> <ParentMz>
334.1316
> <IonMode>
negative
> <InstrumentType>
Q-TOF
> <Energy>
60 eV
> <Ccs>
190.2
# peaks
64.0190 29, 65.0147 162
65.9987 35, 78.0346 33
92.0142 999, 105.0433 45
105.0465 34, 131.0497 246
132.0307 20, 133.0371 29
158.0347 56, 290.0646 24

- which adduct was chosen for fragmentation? [M-H]-
- Neutral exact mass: 335.1382
- Best-matching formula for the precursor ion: C18H16N5O2-
- Note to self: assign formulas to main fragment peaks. 158.0347 C8H4N3O-, 65.0147 C3HN2-
- Which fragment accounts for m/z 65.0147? C3HN2-
- Based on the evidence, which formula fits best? C18H17N5O2
- Sum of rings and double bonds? 13
- Structure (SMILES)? n1cc2ccc(NC(=O)c3cc(-c4ccco4)[nH]n3)cc2n1C(C)C
